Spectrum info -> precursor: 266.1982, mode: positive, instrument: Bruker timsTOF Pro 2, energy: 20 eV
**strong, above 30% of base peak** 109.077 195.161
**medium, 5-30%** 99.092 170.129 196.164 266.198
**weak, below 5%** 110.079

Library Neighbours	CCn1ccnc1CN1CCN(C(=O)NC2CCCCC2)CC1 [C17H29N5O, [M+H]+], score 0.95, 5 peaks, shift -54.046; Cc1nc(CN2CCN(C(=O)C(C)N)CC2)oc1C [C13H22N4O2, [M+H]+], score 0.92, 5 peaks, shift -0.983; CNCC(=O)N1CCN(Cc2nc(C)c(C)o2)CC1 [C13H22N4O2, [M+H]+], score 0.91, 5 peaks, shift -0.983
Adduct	[M+H]+
Formula	C13H23N5O
Groups	tertiary amine; urea; piperazine; imidazole
Smiles	CCNC(=O)N1CCN(Cc2nccn2CC)CC1
